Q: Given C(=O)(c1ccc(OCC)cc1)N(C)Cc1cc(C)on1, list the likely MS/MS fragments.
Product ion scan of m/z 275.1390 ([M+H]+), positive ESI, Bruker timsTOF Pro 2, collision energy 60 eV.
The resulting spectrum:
65.0385 31 C5H5+
93.0336 100 C6H5O+
121.0287 90 C7H5O2+
